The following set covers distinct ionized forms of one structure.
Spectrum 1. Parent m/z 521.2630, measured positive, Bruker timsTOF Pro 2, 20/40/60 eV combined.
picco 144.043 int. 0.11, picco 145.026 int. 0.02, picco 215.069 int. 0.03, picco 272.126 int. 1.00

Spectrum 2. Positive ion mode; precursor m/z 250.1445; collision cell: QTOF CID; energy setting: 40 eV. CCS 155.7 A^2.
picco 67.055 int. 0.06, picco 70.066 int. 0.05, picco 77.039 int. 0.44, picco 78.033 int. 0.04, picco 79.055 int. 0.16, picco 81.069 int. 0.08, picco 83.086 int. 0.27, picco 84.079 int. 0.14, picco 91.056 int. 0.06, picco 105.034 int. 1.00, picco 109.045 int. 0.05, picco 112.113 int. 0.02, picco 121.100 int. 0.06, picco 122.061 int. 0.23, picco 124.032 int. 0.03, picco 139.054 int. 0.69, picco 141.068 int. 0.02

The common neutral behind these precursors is 249.1369 from 521.2630 as [2M+Na]+; 249.1372 from 250.1445 as [M+H]+.
Give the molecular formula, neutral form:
C14H19NO3
Q: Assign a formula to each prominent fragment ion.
from the [2M+Na]+ precursor, 272.126 C14H19NNaO3+; 144.043 C7H7NNaO+
Identified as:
2,2,3-trimethyl-3-(phenylformamido)butanoic acid
Assigned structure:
CC(C)(NC(=O)c1ccccc1)C(C)(C)C(=O)O
